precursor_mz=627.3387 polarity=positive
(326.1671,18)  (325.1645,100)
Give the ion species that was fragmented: [2M+Na]+. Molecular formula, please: C16H22N4O2. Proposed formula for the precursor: C32H44N8NaO4+. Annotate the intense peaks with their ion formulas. 325.1645 C16H22N4NaO2+. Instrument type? Bruker timsTOF Pro 2. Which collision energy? 20 eV. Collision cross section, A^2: 239.8.
